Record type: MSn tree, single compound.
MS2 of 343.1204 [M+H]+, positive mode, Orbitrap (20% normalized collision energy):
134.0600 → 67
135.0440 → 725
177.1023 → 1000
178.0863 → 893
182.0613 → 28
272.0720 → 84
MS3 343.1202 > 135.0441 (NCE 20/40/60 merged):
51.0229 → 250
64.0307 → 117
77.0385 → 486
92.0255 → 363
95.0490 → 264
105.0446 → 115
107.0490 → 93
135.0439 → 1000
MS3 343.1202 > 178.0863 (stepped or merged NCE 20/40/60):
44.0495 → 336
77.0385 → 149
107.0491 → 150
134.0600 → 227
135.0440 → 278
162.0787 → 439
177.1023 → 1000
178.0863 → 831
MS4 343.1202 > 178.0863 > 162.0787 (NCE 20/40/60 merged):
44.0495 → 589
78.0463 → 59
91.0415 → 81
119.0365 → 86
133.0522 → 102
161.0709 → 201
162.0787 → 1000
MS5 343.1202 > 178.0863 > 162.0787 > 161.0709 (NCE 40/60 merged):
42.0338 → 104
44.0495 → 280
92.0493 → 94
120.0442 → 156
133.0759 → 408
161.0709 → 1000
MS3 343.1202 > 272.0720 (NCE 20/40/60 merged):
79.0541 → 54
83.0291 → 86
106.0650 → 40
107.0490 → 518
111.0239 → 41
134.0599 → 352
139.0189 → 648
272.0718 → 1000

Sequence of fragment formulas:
C17H16FN4O3+ -(C9H9FN4O)-> C8H7O2+
C17H16FN4O3+ -(C7H4FN3O)-> C10H12NO2+
{"formula": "C17H15FN4O3", "smiles": "COc1ccccc1C(=O)NCCn1nnc2ccc(F)cc2c1=O"}
